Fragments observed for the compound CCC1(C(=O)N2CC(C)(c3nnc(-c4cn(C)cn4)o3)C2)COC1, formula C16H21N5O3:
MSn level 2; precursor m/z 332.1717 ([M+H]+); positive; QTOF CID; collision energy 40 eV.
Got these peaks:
**strong (over 30%)** 191.0936 [C9H11N4O+]
**medium (5 to 30%)** 108.0567 [C5H6N3+],109.0404 [C5H5N2O+],124.0515,148.0880,163.0993 [C8H11N4+]
**weak (up to 5%)** 82.0657 [C5H8N+],97.0408 [C4H5N2O+]
